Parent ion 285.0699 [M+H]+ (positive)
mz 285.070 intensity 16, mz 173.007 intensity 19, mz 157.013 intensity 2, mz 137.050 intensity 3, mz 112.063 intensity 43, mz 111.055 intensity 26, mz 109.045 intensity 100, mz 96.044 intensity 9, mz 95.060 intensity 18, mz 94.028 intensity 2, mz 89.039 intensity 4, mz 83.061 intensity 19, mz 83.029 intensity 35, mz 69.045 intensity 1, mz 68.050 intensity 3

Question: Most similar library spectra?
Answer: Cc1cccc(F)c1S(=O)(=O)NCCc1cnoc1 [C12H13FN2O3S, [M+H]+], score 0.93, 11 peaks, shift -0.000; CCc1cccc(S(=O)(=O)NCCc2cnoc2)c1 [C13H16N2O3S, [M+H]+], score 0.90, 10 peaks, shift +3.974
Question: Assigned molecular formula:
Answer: C12H13FN2O3S
Question: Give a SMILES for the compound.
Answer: Cc1cc(F)cc(S(=O)(=O)NCCc2cnoc2)c1
Question: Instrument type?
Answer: Bruker timsTOF Pro 2
Question: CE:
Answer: 20/40/60 eV combined
Question: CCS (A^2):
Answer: 165.4
